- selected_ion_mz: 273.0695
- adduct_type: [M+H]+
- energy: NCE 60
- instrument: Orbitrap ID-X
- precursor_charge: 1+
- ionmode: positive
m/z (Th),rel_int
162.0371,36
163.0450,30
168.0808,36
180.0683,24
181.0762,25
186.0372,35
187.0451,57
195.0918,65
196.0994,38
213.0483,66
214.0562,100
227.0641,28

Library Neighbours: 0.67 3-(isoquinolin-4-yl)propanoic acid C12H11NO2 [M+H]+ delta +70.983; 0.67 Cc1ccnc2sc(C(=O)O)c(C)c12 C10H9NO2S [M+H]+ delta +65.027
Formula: C14H12N2O2S
Fragments: 214.0562 C12H10N2S+, 213.0483 C12H9N2S+, 162.0371 C9H8NS+
Smiles: Cc1cc(C)c2c(-n3cccc3)c(C(=O)O)sc2n1
